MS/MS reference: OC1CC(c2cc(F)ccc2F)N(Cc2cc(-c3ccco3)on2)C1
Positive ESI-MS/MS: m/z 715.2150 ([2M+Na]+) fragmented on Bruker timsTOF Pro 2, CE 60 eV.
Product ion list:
- high [>30%]: 212.088 [C11H12F2NO+]
- mid [5-30%]: 72.044 [C3H6NO+],165.048,194.075 [C9H11F2NNa+]
- low [<5%]: 153.051 [C9H7F2+]
